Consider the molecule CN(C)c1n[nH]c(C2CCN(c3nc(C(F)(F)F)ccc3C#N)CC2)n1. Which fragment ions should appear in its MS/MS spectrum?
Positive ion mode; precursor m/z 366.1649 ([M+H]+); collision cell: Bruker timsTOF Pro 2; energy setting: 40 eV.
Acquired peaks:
109.0767   116; 113.0828   118 = C4H9N4+;
125.0829   159 = C5H9N4+; 139.0986   248 = C6H11N4+;
151.0986   282 = C7H11N4+; 164.1064   116;
165.1142   230 = C8H13N4+; 167.1299   1000 = C8H15N4+;
175.0482   111 = C7H6F3N2+; 177.1142   170 = C9H13N4+;
179.1298   766 = C9H15N4+; 180.0377   205 = C8H4F2N3+;
200.0437   847 = C8H5F3N3+; 226.0598   168 = C10H7F3N3+;
237.0642   125 = C12H8F3N2+; 252.0752   332 = C12H9F3N3+;
254.0908   513 = C12H11F3N3+; 266.0907   130;
364.1499   226; 366.1660   834 = C16H19F3N7+
Collision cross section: 180.5
